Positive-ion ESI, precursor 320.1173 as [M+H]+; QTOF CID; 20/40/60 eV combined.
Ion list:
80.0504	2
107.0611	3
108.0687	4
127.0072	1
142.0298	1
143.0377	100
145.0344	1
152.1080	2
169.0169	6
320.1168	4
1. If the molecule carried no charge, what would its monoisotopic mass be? 319.1088
2. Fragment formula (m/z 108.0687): C6H8N2+
3. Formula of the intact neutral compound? C16H18ClN3O2
4. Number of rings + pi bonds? 9
5. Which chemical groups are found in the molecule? alcohol, urea, benzene ring, pyridine, aryl chloride
6. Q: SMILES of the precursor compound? Cc1nccc(NC(=O)NC(CO)Cc2ccccc2)c1Cl
